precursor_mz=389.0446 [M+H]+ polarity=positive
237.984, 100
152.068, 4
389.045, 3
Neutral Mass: 388.0372
Candidate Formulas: C13H15ClF2O9 (+0.1 ppm), C15H12ClF3N4OS (+0.2 ppm), C18H6ClFN8 (-3.8 ppm), C15H9FN6O4S (-4.3 ppm); 117 CHNOPSFCl formulas within 5 ppm
Formula: C15H12ClF3N4OS
Precursor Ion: C15H13ClF3N4OS+
Fragments: 237.984 C9H5ClN3OS+; 152.068 C6H9F3N+
Rdbe: 10
Groups: urea; piperidine; pyrrolidine; thiophene; pyrimidine; trifluoromethyl; aryl chloride
Smiles: O=C(Nc1cnc(-c2ccc(Cl)s2)nc1)N1CC2CC2(C(F)(F)F)C1
Instrument: Orbitrap ID-X
Collision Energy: NCE 30%
